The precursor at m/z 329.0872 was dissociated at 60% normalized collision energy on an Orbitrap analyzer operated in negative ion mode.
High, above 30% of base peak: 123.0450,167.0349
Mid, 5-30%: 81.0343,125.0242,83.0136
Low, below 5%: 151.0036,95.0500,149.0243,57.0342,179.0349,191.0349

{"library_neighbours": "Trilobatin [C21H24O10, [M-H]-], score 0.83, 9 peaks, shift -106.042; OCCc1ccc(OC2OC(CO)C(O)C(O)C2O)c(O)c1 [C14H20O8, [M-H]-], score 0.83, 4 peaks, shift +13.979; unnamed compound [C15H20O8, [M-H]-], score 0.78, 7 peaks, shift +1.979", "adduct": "[M-H]-", "candidate_formulas": "C14H18O9 (-1.8 ppm), C10H23ClN4O2S2 (-1.9 ppm), C11H24ClN2O3PS (+3.3 ppm), C11H18F3N2O4P (-3.5 ppm); 37 CHNOPSFCl formulas within 5 ppm", "formula": "C14H18O9", "precursor_ion": "C14H17O9-", "fragments": "167.0349 C8H7O4-; 151.0036 C7H3O4-; 125.0242 C6H5O3-; 123.0450 C7H7O2-; 95.0500 C6H7O-; 83.0136 C4H3O2-; 81.0343 C5H5O-", "class": "Organic oxygen compounds > Organooxygen compounds > Carbohydrates and carbohydrate conjugates", "smiles": "CC(=O)c1c(O)cc(OC2OC(CO)C(O)C(O)C2O)cc1O", "name": "Phloracetophenone 4'-O-glucoside", "reported_from": "Rhododendron ferrugineum, Bursera simaruba"}
